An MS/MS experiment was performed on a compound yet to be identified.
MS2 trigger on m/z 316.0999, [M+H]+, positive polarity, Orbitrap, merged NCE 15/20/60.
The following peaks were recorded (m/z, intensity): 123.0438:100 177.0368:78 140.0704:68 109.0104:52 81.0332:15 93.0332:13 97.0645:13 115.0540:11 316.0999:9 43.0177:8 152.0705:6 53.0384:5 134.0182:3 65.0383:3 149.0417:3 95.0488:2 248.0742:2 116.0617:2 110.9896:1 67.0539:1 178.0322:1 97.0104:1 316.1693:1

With [M+H]+ as the ion type, we get M = 316.0999 - 1.0073 = 315.0926.
Even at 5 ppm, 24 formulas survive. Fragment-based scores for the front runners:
C17H17NO3S -0.9 ppm, 100%
C8H19FN5O3PS -1.3 ppm, 100%
C11H18N5O2PS +2.4 ppm, 100%
C10H14FN7O2S +4.0 ppm, 100%
C14H18FNO4S -4.6 ppm, 100%
Equal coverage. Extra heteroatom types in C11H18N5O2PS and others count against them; C17H17NO3S stands (-0.9 ppm, RDBE 10).
Reading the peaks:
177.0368 C10H9OS+, loss of C7H9NO2
140.0704 C7H10NO2+, loss of C10H8OS
123.0438 C7H7O2+, loss of C10H11NOS
109.0104 C6H5S+, loss of C11H13NO3
97.0645 C6H9O+, loss of C11H9NO2S
93.0332 C6H5O+, loss of C11H13NO2S
81.0332 C5H5O+, loss of C12H13NO2S
Fragment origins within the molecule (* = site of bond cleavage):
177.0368 *CC(c1ccsc1)c1ccco1
140.0704 *NC(=O)c1cc(C)oc1C
123.0438 *C(=O)c1cc(C)oc1C
109.0104 *CC(*)c1ccsc1
Correct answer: Cc1cc(C(=O)NCC(c2ccsc2)c2ccco2)c(C)o1 with formula C17H17NO3S
